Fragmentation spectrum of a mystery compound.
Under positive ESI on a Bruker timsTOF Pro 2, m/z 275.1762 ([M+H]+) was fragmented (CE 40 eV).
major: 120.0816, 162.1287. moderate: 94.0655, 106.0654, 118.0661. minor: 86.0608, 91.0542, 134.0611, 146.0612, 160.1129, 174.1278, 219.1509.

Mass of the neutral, [M+H]+ basis: 275.1762 - 1.0073 = 274.1689 Da
9 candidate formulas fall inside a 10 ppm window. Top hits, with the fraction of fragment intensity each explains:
C9H22N8S +0.4 ppm, 26%
C16H22N2O2 +2.9 ppm, 100%
C11H23ClN6 +6.0 ppm, 8%
C9H19FN8O +8.5 ppm, 86%
Note: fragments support C16H22N2O2 best. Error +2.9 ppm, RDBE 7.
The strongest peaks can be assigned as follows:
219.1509 C13H19N2O+, loss of C3H4O
162.1287 C11H16N+, loss of C5H7NO2
120.0816 C8H10N+, loss of C8H13NO2
118.0661 C8H8N+, loss of C8H15NO2
106.0654 C7H8N+, loss of C9H15NO2
94.0655 C6H8N+, loss of C10H15NO2
Substructure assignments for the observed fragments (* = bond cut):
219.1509 *NCC(=O)N1CCCC(C)c2ccccc21
162.1287 *N1CCCC(C)c2ccccc21
Identification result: N-[2-(5-methyl-2,3,4,5-tetrahydro-1H-1-benzazepin-1-yl)-2-oxoethyl]propanamide (C16H22N2O2) with SMILES CCC(=O)NCC(=O)N1CCCC(C)c2ccccc21.
